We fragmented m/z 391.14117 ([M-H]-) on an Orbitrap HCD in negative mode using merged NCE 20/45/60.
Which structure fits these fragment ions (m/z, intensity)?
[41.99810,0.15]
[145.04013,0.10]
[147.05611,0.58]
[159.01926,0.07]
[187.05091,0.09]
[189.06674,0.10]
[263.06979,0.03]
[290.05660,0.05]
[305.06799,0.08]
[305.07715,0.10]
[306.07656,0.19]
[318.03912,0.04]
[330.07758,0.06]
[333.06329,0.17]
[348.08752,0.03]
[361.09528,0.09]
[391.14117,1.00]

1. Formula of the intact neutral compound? C21H20N4O4
2. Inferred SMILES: CC(=O)Nc1cccc(-c2nc(-c3ccc4c(c3)oc(=O)n4C(C)C)no2)c1C
3. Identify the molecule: N-(2-METHYL-3-{3-[2-OXO-3-(PROPAN-2-YL)-2,3-DIHYDRO-1,3-BENZOXAZOL-6-YL]-1,2,4-OXADIAZOL-5-YL}PHENYL)ACETAMIDE
